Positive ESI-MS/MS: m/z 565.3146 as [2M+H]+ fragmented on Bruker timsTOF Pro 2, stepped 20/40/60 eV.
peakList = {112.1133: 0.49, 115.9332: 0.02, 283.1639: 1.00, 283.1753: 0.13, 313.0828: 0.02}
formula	C15H20F2N2O
precursor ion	C30H41F4N4O2+
fragments	112.1133 C7H14N+
smiles	CC(N)C1CCCN(C(=O)Cc2ccc(F)c(F)c2)C1
